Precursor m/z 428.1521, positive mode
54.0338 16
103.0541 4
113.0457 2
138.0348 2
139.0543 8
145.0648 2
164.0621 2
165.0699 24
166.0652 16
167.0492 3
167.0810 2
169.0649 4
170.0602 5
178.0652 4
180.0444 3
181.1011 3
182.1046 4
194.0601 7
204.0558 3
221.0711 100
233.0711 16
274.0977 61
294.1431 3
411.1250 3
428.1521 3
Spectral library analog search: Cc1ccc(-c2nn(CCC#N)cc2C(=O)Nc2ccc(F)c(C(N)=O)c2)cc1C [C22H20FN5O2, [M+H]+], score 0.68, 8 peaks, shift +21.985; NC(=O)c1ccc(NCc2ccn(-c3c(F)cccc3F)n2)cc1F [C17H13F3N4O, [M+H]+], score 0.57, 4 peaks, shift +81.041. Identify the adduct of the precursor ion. [M+H]+. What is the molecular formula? C24H18FN5O2. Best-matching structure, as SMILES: N#CCCn1cc(C(=O)Nc2ccc(F)c(C(N)=O)c2)c(-c2cccc3ccccc23)n1. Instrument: Orbitrap ID-X, MSn scans merged into one pseudo-MS2. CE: NCE 20/30/40/60 merged.
